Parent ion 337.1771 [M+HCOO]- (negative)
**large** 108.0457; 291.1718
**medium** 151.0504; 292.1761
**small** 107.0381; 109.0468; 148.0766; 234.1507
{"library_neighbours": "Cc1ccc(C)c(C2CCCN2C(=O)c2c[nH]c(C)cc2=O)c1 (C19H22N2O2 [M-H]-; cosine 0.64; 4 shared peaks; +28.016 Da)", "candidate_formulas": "C16H24N2O3 (+0.7 ppm), C14H29O4P (-5.0 ppm), C15H29ClO3 (-5.6 ppm), C14H23F3N2O (+9.1 ppm); 14 CHNOPSFCl formulas within 10 ppm", "formula": "C16H24N2O3", "neutral_losses": "CH2O2 (formic acid from the adduct) to 291.1718", "smiles": "C1(CNC(=O)c2ccc(=O)n(C)c2)CCOC1C(C)(C)C", "instrument": "Bruker timsTOF Pro 2", "collision_energy": "40 eV", "ccs": "184.4"}
